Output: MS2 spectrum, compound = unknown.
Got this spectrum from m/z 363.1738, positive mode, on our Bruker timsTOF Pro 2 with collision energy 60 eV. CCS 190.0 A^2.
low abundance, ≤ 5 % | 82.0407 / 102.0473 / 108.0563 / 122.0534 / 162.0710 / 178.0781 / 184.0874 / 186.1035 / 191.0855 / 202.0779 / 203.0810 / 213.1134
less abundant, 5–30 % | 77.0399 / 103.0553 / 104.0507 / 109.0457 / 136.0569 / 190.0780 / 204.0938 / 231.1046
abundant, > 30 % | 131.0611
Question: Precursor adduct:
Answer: [M+H]+
Question: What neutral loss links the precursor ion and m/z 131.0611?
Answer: C12H13FN4
Question: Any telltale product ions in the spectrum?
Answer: 109.0457 = fluorobenzyl; 77.0399 = phenyl
Question: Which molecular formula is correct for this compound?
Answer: C20H19FN6
Question: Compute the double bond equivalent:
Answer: 14
Question: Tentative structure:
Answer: Fc1ccccc1Cc1nnc2n1CCN(Cc1ccc3cn[nH]c3c1)C2
